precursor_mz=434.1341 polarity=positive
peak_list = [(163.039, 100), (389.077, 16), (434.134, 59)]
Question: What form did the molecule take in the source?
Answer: [M+H]+
Question: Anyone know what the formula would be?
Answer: C21H21F2N3O3S
Question: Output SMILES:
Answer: CN(C)CCCN(C(=O)c1ccc2c(c1)OCCO2)c1nc2c(F)cc(F)cc2s1
Question: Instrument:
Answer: Orbitrap ID-X
Question: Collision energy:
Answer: NCE 20
